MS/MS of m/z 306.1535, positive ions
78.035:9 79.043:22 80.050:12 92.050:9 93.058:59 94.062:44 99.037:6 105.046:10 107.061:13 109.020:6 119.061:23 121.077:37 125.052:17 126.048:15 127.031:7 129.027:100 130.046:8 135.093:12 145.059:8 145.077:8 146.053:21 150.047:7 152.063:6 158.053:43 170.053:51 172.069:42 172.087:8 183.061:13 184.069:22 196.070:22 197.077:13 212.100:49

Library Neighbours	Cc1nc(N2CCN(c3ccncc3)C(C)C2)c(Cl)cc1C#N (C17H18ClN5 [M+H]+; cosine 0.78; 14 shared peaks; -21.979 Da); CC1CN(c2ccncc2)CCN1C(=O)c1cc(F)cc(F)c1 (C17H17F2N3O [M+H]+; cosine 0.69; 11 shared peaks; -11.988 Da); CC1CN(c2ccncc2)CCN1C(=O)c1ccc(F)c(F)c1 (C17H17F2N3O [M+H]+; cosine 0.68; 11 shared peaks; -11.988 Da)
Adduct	[M+H]+
Neutral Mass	305.1452
Candidate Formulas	C12H18F3N5O (-0.4 ppm), C14H24FNO3S (+0.4 ppm), C15H17F2N5 (+3.3 ppm); 21 CHNOPSFCl formulas within 10 ppm
Formula	C15H17F2N5
Smiles	CC1CN(c2ncc(C(F)F)cn2)CCN1c1ccncc1
Instrument	Bruker timsTOF Pro 2
Collision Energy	60 eV
Ccs	173.5
